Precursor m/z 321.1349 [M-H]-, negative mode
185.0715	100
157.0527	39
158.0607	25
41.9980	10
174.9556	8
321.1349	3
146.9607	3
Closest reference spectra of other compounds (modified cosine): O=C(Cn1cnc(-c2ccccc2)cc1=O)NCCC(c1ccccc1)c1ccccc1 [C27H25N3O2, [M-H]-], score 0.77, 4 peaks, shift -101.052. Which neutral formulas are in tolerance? C14H23FO7 (-1.9 ppm), C10H19F5N4O2 (-2.0 ppm), C18H18N4O2 (-2.5 ppm), C11H23F4N2O2P (-3.6 ppm), C15H27FO2S2 (-4.6 ppm); 20 CHNOPSFCl formulas within 5 ppm. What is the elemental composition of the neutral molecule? C18H18N4O2. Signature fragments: 41.9980 = cyanate. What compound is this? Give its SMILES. O=C(Cn1cc(-c2ccccc2)ncc1=O)NCCn1cccc1. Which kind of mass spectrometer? Orbitrap ID-X. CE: stepped or merged NCE 20/30/60.
